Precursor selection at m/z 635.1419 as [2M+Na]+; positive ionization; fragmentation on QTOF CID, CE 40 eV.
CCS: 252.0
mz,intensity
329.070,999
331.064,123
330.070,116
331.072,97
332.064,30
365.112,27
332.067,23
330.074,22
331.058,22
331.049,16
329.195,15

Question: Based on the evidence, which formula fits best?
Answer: C15H15ClN2O3
